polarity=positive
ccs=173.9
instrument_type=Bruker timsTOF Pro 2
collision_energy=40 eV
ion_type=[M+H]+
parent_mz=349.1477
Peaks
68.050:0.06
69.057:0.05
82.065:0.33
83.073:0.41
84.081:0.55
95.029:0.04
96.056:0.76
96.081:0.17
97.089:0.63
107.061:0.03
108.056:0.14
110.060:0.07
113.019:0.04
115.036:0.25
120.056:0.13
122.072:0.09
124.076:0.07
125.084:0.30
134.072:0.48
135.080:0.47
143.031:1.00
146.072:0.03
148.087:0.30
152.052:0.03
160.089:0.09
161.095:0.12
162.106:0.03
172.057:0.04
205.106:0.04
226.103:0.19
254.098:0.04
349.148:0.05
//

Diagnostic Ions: 84.081 = tetrahydropyridinium (piperidine type)
Formula: C17H18F2N4O2
Rdbe: 10
Smiles: O=C(COc1ccc(F)cc1F)N1CCC(Nc2cccnn2)CC1
